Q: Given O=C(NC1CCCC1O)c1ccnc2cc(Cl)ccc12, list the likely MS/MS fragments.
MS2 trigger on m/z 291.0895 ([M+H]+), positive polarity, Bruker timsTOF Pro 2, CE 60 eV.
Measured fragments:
strong (>30%): 128.050 163.019 164.026 177.035 179.036
medium (5-30%): 77.039 101.039 116.050 117.057 127.041 136.008 142.066 144.069 162.011 180.022 207.032
